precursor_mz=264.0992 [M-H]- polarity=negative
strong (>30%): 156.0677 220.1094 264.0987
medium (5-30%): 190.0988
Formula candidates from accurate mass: C12H15N3O4 (+0.8 ppm), C12H21ClFNS (-0.9 ppm), C11H18F2NO2P (+8.1 ppm), C10H12FN7O (-8.5 ppm); 16 CHNOPSFCl formulas within 10 ppm. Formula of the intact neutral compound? C12H15N3O4. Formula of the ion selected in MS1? C12H14N3O4-. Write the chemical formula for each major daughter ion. 220.1094 C11H14N3O2-; 190.0988 C10H12N3O-; 156.0677 C7H10NO3-. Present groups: carboxylic acid, amide, pyrrolidine, imidazole. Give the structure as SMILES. N1(C(=O)c2nc[nH]c2C)CC2COCC2(C(=O)O)C1. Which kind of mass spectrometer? Bruker timsTOF Pro 2. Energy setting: 20 eV. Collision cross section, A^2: 157.9.
